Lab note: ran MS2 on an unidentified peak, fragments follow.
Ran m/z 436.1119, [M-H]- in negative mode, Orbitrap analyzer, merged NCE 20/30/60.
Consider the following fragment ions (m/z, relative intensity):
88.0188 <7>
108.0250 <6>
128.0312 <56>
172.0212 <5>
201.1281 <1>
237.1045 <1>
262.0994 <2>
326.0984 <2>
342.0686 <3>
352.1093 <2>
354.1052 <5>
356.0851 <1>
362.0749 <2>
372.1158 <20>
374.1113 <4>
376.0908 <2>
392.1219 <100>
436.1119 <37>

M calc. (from [M-H]-): 436.1119 + 1.0073 = 437.1192 Da
Taking C22H22ClF2NO4 from the 122 candidates at 5 ppm (-3.1 ppm error, RDBE 11).
Fragment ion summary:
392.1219 C21H21ClF2NO2-, loss of carbon dioxide (CO2)
372.1158 C21H20ClFNO2-, loss of CHFO2
354.1052 C21H18ClFNO-, loss of CH3FO3
172.0212 C7H4F2NO2-, loss of C15H17ClO2
128.0312 C6H4F2N-, loss of C16H17ClO4
108.0250 C6H3FN-, loss of C16H18ClFO4
With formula C22H22ClF2NO4, the structure that explains the spectrum is CC1(C)CCC(C)(C)c2c1cc(C(=O)Nc1cc(F)c(C(=O)O)c(F)c1)c(O)c2Cl.
